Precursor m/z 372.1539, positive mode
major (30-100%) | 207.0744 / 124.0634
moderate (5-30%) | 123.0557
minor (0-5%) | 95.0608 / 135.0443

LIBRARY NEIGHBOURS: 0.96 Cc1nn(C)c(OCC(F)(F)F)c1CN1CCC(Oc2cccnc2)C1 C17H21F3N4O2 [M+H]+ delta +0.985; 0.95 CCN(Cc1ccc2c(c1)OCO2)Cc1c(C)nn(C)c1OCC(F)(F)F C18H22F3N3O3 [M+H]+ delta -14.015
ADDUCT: [M+H]+
FORMULA: C17H20F3N3O3
FRAGMENTS: 207.0744 C8H10F3N2O+; 124.0634 C6H8N2O+; 123.0557 C6H7N2O+
RDBE: 8
GROUPS: tertiary amine, benzene ring, pyrazole, trifluoromethyl
SMILES: Cc1nn(C)c(OCC(F)(F)F)c1CN(C)Cc1ccc2c(c1)OCO2
INSTRUMENT: Bruker timsTOF Pro 2
COLLISION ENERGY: 40 eV
CCS: 180.3
